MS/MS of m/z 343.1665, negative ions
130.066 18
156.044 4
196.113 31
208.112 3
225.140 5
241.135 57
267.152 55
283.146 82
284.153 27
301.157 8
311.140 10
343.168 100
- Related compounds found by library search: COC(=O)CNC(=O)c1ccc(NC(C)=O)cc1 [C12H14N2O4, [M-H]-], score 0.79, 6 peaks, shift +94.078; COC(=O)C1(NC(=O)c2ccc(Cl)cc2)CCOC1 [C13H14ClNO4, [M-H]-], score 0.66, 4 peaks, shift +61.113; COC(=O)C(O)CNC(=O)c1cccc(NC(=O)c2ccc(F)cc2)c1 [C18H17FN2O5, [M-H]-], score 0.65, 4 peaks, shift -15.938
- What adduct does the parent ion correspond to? [M-H]-
- Candidate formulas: C19H24N2O4 (+0.5 ppm), C12H21FN8O3 (+5.0 ppm), C16H28N2O4S (-9.3 ppm), C15H28N4OS2 (+9.7 ppm); 51 CHNOPSFCl formulas within 10 ppm
- What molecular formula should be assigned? C19H24N2O4
- Annotate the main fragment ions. 311.140 C18H19N2O3-, 301.157 C17H21N2O3-, 284.153 C17H20N2O2-, 283.146 C17H19N2O2-, 267.152 C17H19N2O-, 241.135 C15H17N2O-, 196.113 C14H14N-, 130.066 C9H8N-
- Losses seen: CH4O (methanol) to 311.140; C2H2O (ketene) to 301.157
- Which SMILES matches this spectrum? COC(=O)C1(NC(=O)C2CCN(C(C)=O)CC2)CCc2ccccc21
- Which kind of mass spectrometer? Bruker timsTOF Pro 2
- CE: stepped 20/40/60 eV
- CCS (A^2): 197.2
